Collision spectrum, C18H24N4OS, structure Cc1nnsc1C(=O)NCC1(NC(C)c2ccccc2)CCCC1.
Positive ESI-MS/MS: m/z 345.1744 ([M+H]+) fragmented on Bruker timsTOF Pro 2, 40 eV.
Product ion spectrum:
>30%	105.0702
5-30%	77.0388 79.0545 81.0703 101.0170 103.0545 163.0995
Collision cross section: 184.8
